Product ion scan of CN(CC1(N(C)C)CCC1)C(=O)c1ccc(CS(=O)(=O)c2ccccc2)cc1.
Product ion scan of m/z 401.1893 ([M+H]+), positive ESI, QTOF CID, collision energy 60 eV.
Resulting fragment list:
strong (>30%): 90.0465 [C7H6+] 118.0418 [C8H6O+]
medium (5-30%): 84.0809 [C5H10N+] 89.0386 [C7H5+] 215.1310 [C14H17NO+]
weak (<5%): 112.1124 [C7H14N+] 133.0292
